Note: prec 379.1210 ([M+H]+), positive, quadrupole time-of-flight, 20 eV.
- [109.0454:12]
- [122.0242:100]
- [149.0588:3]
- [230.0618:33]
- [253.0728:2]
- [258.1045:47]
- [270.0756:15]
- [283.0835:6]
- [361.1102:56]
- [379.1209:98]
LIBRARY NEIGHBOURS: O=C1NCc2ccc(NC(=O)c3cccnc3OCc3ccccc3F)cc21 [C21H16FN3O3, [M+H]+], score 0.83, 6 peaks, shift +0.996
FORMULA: C20H15FN4O3
PRECURSOR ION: C20H16FN4O3+
FRAGMENTS: 361.1102 C20H14FN4O2+; 283.0835 C14H11N4O3+; 270.0756 C13H10N4O3+; 230.0618 C13H9FNO2+; 122.0242 C6H4NO2+; 109.0454 C7H6F+
NEUTRAL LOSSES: H2O (water) to 361.1102
SMILES: O=C(Nc1ccc2[nH]c(=O)[nH]c2c1)c1cccnc1OCc1ccccc1F
